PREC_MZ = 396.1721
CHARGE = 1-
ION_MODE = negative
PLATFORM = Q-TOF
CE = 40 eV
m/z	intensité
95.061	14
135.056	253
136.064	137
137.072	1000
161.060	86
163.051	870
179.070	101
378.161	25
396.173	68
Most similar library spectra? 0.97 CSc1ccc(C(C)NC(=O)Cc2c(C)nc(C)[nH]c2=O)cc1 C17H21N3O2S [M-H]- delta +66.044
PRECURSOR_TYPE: [M-H]-
Calculate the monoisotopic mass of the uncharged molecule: 397.1790
What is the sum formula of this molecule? C25H23N3O2
Give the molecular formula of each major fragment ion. 163.051 C8H7N2O2-, 137.072 C7H9N2O-, 135.056 C7H7N2O-
Elucidated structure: Cc1nc(C)c(CC(=O)NC(c2ccccc2)c2cccc3ccccc23)c(=O)[nH]1
